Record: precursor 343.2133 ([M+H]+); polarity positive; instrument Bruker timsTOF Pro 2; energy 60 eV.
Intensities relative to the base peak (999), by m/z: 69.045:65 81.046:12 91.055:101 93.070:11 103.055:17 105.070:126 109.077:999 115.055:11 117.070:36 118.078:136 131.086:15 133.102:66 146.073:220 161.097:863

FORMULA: C19H26N4O2
SMILES: CC(C)(C)c1ccc(C(=O)NCC(=O)NC(C)(C)c2ncc[nH]2)cc1
NAME: 2-[(4-tert-butylphenyl)formamido]-N-[2-(1H-imidazol-2-yl)propan-2-yl]acetamide
